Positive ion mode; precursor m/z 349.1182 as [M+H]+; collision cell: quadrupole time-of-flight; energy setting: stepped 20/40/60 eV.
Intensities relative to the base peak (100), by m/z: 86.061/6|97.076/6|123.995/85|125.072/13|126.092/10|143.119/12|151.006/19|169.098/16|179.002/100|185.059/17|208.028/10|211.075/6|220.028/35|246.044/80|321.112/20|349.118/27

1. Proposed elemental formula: C15H17ClN6O2
2. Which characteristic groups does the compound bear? amide; tertiary amine; benzene ring; morpholine; pyrrolidine; aryl chloride
3. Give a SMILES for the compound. CN1CCOC2CN(C(=O)c3cc(Cl)ccc3-n3cnnn3)CC21
4. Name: 1-{2-[(4aS,7aR)-4-methyl-octahydropyrrolo[3,4-b][1,4]oxazine-6-carbonyl]-4-chlorophenyl}-1H-1,2,3,4-tetrazole
